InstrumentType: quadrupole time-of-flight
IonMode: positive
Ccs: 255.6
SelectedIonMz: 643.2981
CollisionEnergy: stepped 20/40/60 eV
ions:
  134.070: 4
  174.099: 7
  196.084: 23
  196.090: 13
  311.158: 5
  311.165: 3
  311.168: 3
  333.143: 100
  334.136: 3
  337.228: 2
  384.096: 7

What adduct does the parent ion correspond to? [2M+Na]+
What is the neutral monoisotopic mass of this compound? 310.1542
Neutral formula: C16H18N6O
Report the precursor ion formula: C32H36N12NaO2+
Can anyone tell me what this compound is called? 3-(1,5-dimethyl-1H-pyrazol-3-yl)-1-[(5-phenyl-1H-imidazol-2-yl)methyl]urea
Enter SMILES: c1cccc(-c2cnc(CNC(=O)Nc3cc(C)n(C)n3)[nH]2)c1
